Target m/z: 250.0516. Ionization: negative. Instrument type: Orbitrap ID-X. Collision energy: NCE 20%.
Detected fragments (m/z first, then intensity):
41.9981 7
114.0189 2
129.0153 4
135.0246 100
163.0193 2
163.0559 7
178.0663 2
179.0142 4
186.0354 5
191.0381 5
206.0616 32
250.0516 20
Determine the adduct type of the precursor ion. [M-H]-. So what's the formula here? C12H10FNO4. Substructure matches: carboxylic acid; amide; benzene ring; furan; aryl fluoride. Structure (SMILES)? CC(NC(=O)c1cc2cc(F)ccc2o1)C(=O)O.
